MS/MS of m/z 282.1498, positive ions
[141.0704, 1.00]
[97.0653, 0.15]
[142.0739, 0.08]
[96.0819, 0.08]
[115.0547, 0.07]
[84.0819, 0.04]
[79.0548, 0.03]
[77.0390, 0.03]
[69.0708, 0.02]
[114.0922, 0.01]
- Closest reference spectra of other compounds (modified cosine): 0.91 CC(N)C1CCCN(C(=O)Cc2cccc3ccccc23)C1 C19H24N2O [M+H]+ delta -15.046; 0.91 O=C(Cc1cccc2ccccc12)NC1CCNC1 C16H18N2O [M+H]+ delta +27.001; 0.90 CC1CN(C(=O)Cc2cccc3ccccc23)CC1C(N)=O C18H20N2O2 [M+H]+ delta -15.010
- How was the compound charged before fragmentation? [M+H-H2O]+
- Chemical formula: C18H21NO3
- What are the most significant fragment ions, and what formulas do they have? 141.0704 C11H9+; 97.0653 C6H9O+; 96.0819 C6H10N+
- Any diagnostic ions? 77.0390 = phenyl
- Substructure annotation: amide, alcohol, benzene ring
- Output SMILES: O=C(Cc1cccc2ccccc12)NCC1(O)CCOCC1
- Instrument: Bruker timsTOF Pro 2
- CE: 40 eV
- CCS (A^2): 170.6
